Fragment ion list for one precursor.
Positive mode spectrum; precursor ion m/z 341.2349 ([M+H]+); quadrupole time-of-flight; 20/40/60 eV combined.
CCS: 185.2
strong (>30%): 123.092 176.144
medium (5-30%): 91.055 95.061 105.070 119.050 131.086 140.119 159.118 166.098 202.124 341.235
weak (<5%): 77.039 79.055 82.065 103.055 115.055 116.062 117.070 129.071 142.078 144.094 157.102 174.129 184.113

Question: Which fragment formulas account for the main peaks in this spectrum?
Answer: 176.144 C12H18N+; 166.098 C8H12N3O+; 140.119 C7H14N3+; 123.092 C7H11N2+; 105.070 C8H9+
Question: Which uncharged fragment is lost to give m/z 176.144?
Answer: C8H11N3O
Question: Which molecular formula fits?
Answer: C20H28N4O
Question: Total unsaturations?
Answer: 9
Question: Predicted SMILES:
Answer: Cc1ccc(C2CCCCN2C(=O)NC(C)Cc2cc(C)[nH]n2)cc1
